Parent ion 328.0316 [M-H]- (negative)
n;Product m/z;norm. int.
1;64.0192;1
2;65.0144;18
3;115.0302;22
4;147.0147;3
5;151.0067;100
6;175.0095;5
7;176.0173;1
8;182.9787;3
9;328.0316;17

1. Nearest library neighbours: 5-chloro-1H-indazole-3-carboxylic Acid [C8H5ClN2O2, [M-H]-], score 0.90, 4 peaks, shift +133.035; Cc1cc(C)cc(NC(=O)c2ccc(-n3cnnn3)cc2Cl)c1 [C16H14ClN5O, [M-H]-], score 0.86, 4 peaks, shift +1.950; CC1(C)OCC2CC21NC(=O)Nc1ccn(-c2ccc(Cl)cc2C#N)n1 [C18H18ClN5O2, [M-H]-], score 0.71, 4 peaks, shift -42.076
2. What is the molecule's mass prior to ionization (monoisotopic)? 329.0390
3. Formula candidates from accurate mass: C16H12ClN3OS (-0.3 ppm), C14H5F6N3 (+0.3 ppm), C9H3F4N9O (-2.4 ppm), C13H13ClFN3O2S (-3.7 ppm); 41 CHNOPSFCl formulas within 5 ppm
4. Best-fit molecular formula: C16H12ClN3OS
5. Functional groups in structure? ketone, aniline nitrogen, benzene ring, pyridine, thiazole, aryl chloride
6. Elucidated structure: Cc1nc(Nc2ccc(Cl)cc2)sc1C(=O)c1ccncc1
7. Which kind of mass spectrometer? Orbitrap ID-X, MSn scans merged into one pseudo-MS2
8. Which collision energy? NCE 20/40/60 merged
